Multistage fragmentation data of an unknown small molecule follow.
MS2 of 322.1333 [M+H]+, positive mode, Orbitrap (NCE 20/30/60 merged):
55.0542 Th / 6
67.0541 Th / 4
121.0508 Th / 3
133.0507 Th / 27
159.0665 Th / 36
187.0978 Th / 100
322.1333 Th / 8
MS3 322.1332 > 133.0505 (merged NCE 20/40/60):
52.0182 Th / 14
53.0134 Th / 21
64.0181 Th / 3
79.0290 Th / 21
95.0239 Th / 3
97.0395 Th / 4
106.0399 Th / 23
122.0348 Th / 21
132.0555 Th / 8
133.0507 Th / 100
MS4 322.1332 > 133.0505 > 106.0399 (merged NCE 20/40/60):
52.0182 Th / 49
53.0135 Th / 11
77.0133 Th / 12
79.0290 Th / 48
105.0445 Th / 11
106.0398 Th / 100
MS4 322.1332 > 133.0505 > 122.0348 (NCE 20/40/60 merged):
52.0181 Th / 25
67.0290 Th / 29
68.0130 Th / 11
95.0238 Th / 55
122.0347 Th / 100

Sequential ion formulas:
C14H20N5O2S+ -(C8H15NO2S)-> C6H5N4+ -(CHN)-> C5H4N3+
Q: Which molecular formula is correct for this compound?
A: C14H19N5O2S
Q: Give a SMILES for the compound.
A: CN(C1CCCN(c2nccc(C#N)n2)C1)S(=O)(=O)C1CC1
